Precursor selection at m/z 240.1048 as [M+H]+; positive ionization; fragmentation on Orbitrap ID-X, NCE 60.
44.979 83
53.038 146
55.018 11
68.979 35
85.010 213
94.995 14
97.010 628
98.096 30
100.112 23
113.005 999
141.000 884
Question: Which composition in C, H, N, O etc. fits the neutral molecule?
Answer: C12H17NO2S
Question: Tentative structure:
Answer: CC1CCCN(Cc2ccc(C(=O)O)s2)C1
